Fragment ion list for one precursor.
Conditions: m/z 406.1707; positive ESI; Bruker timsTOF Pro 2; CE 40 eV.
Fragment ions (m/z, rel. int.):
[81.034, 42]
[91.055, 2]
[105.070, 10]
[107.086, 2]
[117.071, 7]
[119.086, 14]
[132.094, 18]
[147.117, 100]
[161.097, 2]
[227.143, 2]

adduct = [M+H]+
neutral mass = 405.1623
precursor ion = C22H24N5OS+
fragments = 147.117 C11H15+; 132.094 C10H12+; 119.086 C9H11+; 117.071 C9H9+; 81.034 C5H5O+
diagnostic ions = 91.055 = benzyl/tropylium
formula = C22H23N5OS
rdbe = 14
groups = thioether, benzene ring, furan
smiles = n1(Cc2ccco2)c(SCc2ccc(C(C)(C)C)cc2)nnc1-c1cnccn1
